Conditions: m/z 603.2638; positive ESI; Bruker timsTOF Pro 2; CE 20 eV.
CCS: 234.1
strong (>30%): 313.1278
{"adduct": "[2M+Na]+", "formula": "C14H18N4O3", "rdbe": "8"}
